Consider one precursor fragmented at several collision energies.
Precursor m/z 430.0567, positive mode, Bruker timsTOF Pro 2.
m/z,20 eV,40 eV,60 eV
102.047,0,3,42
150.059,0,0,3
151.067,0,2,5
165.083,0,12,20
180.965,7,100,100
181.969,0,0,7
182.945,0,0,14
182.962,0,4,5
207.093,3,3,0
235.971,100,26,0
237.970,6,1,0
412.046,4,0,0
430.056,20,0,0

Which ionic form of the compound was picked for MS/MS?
[M+H]+
Fragment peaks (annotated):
235.971 C10H7BrNO+, 165.083 C9H10FN2+
What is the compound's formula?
C20H17BrFN3O2
Title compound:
5-{[5-(2-bromophenyl)-1,3-oxazol-2-yl]methyl}-8-fluoro-1-methyl-2,3,4,5-tetrahydro-1H-1,5-benzodiazepin-2-one
Structure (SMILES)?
CN1C(=O)CCN(Cc2ncc(-c3ccccc3Br)o2)c2ccc(F)cc21
